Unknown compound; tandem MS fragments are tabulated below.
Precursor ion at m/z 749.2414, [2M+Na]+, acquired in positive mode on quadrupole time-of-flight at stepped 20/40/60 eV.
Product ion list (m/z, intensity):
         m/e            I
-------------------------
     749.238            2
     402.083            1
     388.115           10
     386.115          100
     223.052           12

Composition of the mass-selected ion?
C34H42N6NaO8S2+
Empirical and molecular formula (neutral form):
C17H21N3O4S
RDBE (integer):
9
Q: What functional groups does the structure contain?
amide, methoxy, thioether, benzene ring, pyrrolidine
Compound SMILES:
COc1cc(OC)cc(-c2nnc(SC(C)C(=O)N3CCCC3)o2)c1
